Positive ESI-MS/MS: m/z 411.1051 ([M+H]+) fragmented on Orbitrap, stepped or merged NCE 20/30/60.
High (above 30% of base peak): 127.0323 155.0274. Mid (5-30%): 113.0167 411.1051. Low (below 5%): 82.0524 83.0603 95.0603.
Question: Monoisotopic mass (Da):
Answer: 410.0968
Question: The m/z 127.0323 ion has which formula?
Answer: C5H7N2S+
Question: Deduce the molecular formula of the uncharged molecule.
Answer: C21H19ClN4OS
Question: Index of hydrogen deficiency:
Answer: 14
Question: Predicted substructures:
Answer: amide; thioether; benzene ring; imidazole; aryl chloride
Question: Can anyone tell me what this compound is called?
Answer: 2-[5-(4-chlorophenyl)-3-phenyl-4,5-dihydro-1H-pyrazol-1-yl]-2-oxoethyl 1-methyl-1H-imidazol-2-yl sulfide
Question: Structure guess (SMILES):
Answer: Cn1ccnc1SCC(=O)N1N=C(c2ccccc2)CC1c1ccc(Cl)cc1
